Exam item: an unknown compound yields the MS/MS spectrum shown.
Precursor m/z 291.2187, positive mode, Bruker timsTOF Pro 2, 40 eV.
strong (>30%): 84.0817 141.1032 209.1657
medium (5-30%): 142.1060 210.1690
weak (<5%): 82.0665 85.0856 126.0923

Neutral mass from [M+H]+: 291.2187 - 1.0073 = 290.2114 Da.
Of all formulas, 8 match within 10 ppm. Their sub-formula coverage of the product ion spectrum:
C13H27FN4O2 -1.3 ppm, 94%
C16H26N4O +2.6 ppm, 94%
C14H31N2O2P -3.1 ppm, 94%
C9H23FN10 +7.9 ppm, 49%
C13H30N4OS -9.0 ppm, 67%
Rather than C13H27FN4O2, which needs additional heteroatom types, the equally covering C16H26N4O is selected (+2.6 ppm, RDBE 6).
Breaking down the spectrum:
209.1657 C12H21N2O+, loss of C4H6N2
141.1032 C7H13N2O+, loss of C9H14N2
84.0817 C5H10N+, loss of C11H17N3O
Rough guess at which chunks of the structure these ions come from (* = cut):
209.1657 *CC1CCCN1C(=O)N(C)C1CCCC1
Annotation: n1(CC2CCCN2C(=O)N(C)C2CCCC2)ccnc1C, C16H26N4O
